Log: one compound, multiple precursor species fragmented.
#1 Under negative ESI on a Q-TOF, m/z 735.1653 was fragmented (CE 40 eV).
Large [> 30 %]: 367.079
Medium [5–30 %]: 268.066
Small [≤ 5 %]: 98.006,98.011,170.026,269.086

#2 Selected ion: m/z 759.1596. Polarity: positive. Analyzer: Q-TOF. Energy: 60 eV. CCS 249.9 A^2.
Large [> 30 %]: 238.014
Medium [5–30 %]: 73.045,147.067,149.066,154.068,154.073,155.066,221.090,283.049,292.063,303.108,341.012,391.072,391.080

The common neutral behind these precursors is 368.0863 from 735.1653 as [2M-H]-, 368.0852 from 759.1596 as [2M+Na]+.
FORMULA: C16H20N2O4S2
FRAGMENTS: from the [2M+Na]+ precursor, 238.014 C8H9NNaO4S+; 154.068 C8H12NS+
SMILES: c1(CS(=O)(=O)NC(C)(CC)c2nc(C)cs2)cccc(C(=O)O)c1
